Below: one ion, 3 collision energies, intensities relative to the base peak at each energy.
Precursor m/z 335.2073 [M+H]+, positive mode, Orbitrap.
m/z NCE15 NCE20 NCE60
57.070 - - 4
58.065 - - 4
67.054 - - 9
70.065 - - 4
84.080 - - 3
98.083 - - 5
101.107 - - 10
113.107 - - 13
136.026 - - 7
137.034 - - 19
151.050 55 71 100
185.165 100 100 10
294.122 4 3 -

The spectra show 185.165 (C10H21N2O+) as the strongest signal at low energy, with 151.050 (C7H7N2O2+) taking its place at high energy.
{"fragments": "185.165 C10H21N2O+; 151.050 C7H7N2O2+; 137.034 C6H5N2O2+; 113.107 C6H13N2+", "formula": "C17H26N4O3", "smiles": "COc1cc(NC(=O)N2CCN(C3CCOCC3)CC2C)ccn1"}
